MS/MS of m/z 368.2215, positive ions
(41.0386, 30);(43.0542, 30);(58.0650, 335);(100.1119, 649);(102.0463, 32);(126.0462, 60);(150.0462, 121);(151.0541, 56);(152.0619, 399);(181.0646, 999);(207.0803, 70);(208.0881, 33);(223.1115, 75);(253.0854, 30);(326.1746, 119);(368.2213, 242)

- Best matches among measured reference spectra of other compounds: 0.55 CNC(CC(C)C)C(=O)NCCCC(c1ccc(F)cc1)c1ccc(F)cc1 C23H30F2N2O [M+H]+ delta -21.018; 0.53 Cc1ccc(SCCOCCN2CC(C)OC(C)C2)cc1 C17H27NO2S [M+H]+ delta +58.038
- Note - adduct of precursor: [M]+
- Molecular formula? C23H30NO3+
- functional_groups: ester, quaternary ammonium, benzene ring
- Assigned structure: CC(C)[N+](C)(CCOC(=O)C1c2ccccc2Oc2ccccc21)C(C)C
- Name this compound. propantheline
- Which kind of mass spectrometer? Orbitrap ID-X, MSn scans merged into one pseudo-MS2
- Which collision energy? NCE 20/30/40/60 merged
